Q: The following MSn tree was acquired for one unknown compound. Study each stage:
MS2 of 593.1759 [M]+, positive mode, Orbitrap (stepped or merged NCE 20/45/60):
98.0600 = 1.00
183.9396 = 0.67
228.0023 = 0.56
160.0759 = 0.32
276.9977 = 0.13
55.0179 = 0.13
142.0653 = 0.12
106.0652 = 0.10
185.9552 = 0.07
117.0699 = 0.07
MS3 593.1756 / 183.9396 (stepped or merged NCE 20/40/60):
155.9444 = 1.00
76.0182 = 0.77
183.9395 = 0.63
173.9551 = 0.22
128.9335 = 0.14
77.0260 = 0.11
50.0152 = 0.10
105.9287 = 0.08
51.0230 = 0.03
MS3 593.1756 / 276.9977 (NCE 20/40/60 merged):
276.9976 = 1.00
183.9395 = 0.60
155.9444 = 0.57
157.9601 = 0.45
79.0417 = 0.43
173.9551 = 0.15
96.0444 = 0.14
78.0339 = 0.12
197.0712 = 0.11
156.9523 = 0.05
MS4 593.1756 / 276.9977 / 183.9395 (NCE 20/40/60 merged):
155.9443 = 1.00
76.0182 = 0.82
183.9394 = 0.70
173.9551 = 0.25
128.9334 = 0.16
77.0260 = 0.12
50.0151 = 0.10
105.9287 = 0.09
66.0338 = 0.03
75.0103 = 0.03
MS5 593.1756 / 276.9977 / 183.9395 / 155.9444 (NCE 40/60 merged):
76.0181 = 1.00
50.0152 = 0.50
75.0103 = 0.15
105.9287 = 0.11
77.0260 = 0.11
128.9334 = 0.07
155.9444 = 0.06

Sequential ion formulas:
C30H34BrN4O4+, minus C24H31N3O3 gives C6H3BrNO+
C30H34BrN4O4+, minus C18H24N2O3 gives C12H10BrN2O+, minus C6H7N gives C6H3BrNO+, minus CO gives C5H3BrN+
formula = C30H34BrN4O4+
smiles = CCC[n+]1cc(Br)cc(C(=O)N(CCC(=O)NCCOC(=O)N2CCc3ccccc3C2)c2ccccc2)c1
